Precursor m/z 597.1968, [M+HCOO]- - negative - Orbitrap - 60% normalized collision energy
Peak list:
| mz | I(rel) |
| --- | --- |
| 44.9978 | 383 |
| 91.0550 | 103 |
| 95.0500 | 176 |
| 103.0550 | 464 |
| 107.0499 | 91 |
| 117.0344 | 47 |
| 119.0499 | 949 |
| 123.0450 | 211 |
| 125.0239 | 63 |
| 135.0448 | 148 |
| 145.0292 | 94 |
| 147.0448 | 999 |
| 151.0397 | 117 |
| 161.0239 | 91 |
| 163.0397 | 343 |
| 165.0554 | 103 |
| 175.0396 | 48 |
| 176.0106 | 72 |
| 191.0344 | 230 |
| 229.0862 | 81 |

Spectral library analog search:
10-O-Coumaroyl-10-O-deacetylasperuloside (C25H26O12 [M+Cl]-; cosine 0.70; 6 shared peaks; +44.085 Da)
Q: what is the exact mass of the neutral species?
552.1995
Formulas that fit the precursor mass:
C27H29F5N4OS (+0.7 ppm), C30H32O10 (-1.7 ppm), C14H34ClF5N10OS2 (+3.4 ppm); 267 CHNOPSFCl formulas within 5 ppm
Deduce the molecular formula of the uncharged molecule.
C30H32O10
Assign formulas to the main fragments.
191.0344 C10H7O4-, 163.0397 C9H7O3-, 147.0448 C9H7O2-, 135.0448 C8H7O2-, 123.0450 C7H7O2-, 119.0499 C8H7O-, 103.0550 C8H7-, 95.0500 C6H7O-
Structural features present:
ketone; alcohol; epoxide
What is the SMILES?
C12OC(C)C(C3=C1C(=O)C1(C(O)C=C(C)C)OC1C3=O)C1C(C)OC=C3C(=O)C4(C(O)C=C(C)C)OC4C(=O)C321
